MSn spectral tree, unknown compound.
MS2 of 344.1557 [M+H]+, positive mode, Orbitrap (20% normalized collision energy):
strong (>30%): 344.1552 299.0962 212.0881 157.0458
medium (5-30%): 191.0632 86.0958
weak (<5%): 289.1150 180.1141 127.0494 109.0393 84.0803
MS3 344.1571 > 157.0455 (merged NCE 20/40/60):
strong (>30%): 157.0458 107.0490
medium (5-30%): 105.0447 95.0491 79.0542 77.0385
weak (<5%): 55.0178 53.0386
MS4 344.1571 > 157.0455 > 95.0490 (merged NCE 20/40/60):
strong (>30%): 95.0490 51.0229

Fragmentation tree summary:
C19H20F2N3O+ -(C11H13N3)-> C8H7F2O+ -(C2F2)-> C6H7O+
Question: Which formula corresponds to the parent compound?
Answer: C19H19F2N3O
Question: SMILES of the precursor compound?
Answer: Cc1nc2ccccc2n1C1CN(Cc2ccc(OC(F)F)cc2)C1
